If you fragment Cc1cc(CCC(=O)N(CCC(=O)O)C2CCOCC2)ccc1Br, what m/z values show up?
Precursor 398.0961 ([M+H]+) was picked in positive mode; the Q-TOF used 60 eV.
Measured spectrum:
tall (>30%):
117.071	118.078	182.981
medium (5-30%):
70.066	84.045	102.055	103.054	104.061	114.092	115.055	196.997
